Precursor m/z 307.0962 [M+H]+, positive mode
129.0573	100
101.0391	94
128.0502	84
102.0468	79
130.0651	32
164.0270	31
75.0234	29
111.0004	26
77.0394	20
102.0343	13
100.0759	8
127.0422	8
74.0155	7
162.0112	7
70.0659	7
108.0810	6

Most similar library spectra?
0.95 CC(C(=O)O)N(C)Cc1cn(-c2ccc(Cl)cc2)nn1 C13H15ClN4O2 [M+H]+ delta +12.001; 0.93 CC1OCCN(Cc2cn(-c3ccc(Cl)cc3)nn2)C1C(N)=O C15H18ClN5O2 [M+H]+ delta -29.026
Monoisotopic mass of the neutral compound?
306.0884
Which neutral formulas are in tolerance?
C9H12F2N6O4 (+0.4 ppm), C14H15ClN4O2 (+1.9 ppm), C9H16Cl2N8 (+4.7 ppm), C15H18N2OS2 (+9.4 ppm); 66 CHNOPSFCl formulas within 10 ppm
MolecularFormula:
C14H15ClN4O2
Assign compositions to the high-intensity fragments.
111.0004 C6H4Cl+, 100.0759 C5H10NO+, 77.0394 C6H5+, 75.0234 C6H3+, 74.0155 C6H2+, 70.0659 C4H8N+
Are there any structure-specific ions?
77.0394 = phenyl; 70.0659 = pyrrolinium (proline/pyrrolidine immonium)
Top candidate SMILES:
O=C(O)C1CCCN1Cc1cn(-c2ccc(Cl)cc2)nn1
Identify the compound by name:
1-{[1-(4-chlorophenyl)-1H-1,2,3-triazol-4-yl]methyl}pyrrolidine-2-carboxylic acid
Instrument:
Bruker timsTOF Pro 2
Energy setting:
60 eV
CCS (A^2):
174.3
